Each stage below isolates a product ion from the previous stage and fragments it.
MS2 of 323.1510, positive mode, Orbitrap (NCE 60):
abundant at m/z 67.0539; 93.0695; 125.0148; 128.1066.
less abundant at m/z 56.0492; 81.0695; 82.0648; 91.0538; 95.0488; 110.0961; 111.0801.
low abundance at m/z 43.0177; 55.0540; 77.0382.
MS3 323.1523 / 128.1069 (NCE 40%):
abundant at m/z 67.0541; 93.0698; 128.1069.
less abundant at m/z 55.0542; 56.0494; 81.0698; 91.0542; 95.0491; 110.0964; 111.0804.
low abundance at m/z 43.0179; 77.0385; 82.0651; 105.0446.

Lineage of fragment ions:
C17H24ClN2O2+, minus C10H10ClNO gives C7H14NO+
{"adduct": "[M+H]+", "formula": "C17H23ClN2O2", "smiles": "CCC(NC(=O)N1C2CCC1C(CO)C2)c1ccc(Cl)cc1", "name": "N-[1-(4-chlorophenyl)propyl]-2-(hydroxymethyl)-7-azabicyclo[2.2.1]heptane-7-carboxamide"}
